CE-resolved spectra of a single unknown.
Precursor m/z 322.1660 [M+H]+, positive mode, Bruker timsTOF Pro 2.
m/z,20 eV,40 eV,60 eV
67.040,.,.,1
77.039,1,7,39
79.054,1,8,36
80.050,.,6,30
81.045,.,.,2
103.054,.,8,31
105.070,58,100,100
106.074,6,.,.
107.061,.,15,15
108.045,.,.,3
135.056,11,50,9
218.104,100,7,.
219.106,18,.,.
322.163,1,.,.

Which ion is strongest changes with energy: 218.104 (C10H12N5O+) at the low end, 105.070 (C8H9+) at the high end.
Question: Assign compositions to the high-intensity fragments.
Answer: 218.104 C10H12N5O+, 135.056 C7H7N2O+, 107.061 C6H7N2+, 105.070 C8H9+, 103.054 C8H7+, 80.050 C5H6N+, 79.054 C6H7+, 77.039 C6H5+
Question: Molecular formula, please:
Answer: C18H19N5O
Question: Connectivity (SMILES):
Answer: CC(c1ccccc1)n1cc(NC(=O)c2c[nH]nc2C2CC2)cn1
